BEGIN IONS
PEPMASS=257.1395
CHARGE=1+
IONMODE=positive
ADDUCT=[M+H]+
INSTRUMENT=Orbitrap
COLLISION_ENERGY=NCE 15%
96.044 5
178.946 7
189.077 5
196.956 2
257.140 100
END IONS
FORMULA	C14H16N4O
SMILES	O=C(Nc1ccncc1)c1ccnn1C1CCCC1
